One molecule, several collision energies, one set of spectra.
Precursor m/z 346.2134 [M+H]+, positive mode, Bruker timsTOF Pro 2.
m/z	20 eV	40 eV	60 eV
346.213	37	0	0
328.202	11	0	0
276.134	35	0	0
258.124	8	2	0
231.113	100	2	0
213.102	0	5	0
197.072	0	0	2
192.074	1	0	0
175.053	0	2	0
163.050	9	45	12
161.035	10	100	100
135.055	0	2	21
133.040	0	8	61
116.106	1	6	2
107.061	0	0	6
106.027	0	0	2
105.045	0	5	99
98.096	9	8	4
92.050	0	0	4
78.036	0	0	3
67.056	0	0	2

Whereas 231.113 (C13H15N2O2+) is the most intense fragment under gentle conditions, 161.035 (C8H5N2O2+) prevails under harsh ones.
{"fragments": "328.202 C19H26N3O2+, 276.134 C14H18N3O3+, 231.113 C13H15N2O2+, 163.050 C8H7N2O2+, 161.035 C8H5N2O2+, 135.055 C7H7N2O+, 133.040 C7H5N2O+, 105.045 C6H5N2+", "formula": "C19H27N3O3", "smiles": "CN(CC1CC(O)C1)C(=O)c1cccc2[nH]c(=O)n(CC(C)(C)C)c12"}
